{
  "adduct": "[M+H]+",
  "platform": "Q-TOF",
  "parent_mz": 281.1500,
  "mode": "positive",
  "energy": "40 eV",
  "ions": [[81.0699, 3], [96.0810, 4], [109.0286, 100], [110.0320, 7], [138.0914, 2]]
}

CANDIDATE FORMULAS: C14H26ClFS (-0.2 ppm), C14H20N2O4 (+1.5 ppm), C14H20F4O (-8.2 ppm), C13H23F2O2P (+8.4 ppm); 18 CHNOPSFCl formulas within 10 ppm
FORMULA: C14H20N2O4
FRAGMENTS: 109.0286 C6H5O2+; 96.0810 C6H10N+; 81.0699 C6H9+
SMILES: CNC(=O)CC1(O)CCCN(C(=O)c2ccc(C)o2)C1
